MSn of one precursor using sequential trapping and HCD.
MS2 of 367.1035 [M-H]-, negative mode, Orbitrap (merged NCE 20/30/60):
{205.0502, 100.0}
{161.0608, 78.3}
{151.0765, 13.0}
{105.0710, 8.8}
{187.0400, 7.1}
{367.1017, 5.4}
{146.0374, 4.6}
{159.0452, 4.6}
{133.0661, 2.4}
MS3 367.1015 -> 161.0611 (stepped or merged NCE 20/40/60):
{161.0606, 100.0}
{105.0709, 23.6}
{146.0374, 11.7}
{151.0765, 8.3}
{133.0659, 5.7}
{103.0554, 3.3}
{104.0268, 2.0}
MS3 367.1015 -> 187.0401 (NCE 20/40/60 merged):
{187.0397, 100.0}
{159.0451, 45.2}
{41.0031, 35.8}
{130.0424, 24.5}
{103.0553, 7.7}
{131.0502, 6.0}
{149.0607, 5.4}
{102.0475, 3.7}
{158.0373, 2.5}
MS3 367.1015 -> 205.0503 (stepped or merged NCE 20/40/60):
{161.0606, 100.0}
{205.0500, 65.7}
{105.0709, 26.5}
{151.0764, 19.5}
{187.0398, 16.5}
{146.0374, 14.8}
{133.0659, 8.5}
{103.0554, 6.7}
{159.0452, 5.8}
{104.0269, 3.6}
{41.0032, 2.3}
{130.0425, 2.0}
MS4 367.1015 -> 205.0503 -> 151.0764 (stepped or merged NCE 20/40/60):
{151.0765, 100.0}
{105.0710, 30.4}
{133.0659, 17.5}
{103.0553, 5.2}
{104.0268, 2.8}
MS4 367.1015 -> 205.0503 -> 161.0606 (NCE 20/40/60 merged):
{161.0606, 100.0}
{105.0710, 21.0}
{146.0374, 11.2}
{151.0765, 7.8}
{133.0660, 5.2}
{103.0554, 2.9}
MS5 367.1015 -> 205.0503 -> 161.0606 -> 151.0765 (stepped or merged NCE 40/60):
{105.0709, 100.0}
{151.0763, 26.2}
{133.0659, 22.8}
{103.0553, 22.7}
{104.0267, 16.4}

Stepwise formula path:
C17H19O9- -(C7H10O7)-> C10H9O2-
C17H19O9- -(C6H12O6)-> C11H7O3-
C17H19O9- -(C6H10O5)-> C11H9O4- -(CO2)-> C10H9O2-
{"formula": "C17H20O9", "class": "Organooxygen compounds / Carbohydrates and carbohydrate conjugates", "np_class": "Shikimates and Phenylpropanoids / Coumarins", "smiles": "O=C(O)CCc1cc2ccoc2cc1OC1OC(CO)C(O)C(O)C1O", "name": "Cnidioside A"}
